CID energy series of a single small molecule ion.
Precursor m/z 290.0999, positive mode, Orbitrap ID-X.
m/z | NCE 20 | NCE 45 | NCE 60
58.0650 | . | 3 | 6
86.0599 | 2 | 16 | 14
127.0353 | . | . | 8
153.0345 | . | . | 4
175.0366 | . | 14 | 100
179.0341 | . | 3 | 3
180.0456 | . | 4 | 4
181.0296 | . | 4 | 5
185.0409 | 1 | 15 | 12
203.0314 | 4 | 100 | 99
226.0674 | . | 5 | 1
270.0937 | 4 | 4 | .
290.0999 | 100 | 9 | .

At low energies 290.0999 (C13H15F3NO3+) dominates the spectrum; 175.0366 (C8H6F3O+) does so at high energies.
- Which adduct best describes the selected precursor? [M+H]+
- Formula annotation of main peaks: 203.0314 C9H6F3O2+; 185.0409 C9H7F2O2+; 175.0366 C8H6F3O+; 86.0599 C4H8NO+
- Best-fit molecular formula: C13H14F3NO3
- Putative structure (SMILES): O=C(O)c1ccc(CN2CCOCC2)c(C(F)(F)F)c1
